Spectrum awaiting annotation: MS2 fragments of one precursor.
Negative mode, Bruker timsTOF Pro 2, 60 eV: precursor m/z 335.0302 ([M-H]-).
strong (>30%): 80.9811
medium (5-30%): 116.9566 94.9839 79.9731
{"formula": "C12H17ClN2O3S2", "smiles": "c1cc(Cl)sc1S(=O)(=O)NCC1CCN(C(C)=O)CC1"}
